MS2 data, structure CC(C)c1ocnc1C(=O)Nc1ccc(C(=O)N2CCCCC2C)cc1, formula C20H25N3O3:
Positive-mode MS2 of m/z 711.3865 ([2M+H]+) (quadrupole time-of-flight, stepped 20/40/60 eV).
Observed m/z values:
+++ (above 30% of base peak) at m/z 356.1979.
++ (5-30%) at m/z 138.0558; 257.0926.
Collision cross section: 281.6
